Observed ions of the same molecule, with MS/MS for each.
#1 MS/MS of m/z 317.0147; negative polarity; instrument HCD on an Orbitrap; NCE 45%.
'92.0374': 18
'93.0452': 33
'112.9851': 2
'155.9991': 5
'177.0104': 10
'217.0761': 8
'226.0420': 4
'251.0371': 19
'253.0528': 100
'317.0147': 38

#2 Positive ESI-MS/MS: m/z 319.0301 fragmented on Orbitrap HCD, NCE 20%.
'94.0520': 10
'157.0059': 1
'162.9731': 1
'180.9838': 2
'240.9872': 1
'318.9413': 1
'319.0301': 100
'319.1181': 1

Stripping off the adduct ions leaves 318.0220 from 317.0147 as [M-H]-, 318.0228 from 319.0301 as [M+H]+.
Which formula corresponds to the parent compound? C15H11ClN2O2S. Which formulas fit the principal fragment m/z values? from the [M+H]+ precursor, 94.0520 C5H6N2+. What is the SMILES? c12ccccc1c(Cl)ccc2S(=O)(=O)Nc1cccnc1.
